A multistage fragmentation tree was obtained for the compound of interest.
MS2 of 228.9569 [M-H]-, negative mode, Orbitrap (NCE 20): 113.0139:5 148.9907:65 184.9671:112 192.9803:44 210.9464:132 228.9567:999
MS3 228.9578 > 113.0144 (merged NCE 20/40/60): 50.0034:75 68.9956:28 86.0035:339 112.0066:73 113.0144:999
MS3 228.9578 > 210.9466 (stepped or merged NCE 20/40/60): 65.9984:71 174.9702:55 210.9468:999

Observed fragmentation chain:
C8H3Cl2N2O2- -(CH2Cl2O2)-> C7HN2-
C8H3Cl2N2O2- -(H2O)-> C8HCl2N2O-
FORMULA: C8H4Cl2N2O2
CLASS: Hydroxyindoles
SMILES: c12[nH]c(O)c(N=O)c1ccc(Cl)c2Cl
